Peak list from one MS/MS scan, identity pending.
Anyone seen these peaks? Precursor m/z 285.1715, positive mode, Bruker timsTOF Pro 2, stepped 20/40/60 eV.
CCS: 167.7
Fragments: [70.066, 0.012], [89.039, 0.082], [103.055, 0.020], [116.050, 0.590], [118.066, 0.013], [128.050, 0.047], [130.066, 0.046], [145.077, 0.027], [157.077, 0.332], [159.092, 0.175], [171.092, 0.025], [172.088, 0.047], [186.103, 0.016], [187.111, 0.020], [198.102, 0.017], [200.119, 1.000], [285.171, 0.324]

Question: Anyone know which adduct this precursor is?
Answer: [M+H]+
Question: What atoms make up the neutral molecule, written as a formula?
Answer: C16H20N4O
Question: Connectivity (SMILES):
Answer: Cc1nc(CN(C)CC(=O)NC2CC2)nc2ccccc12
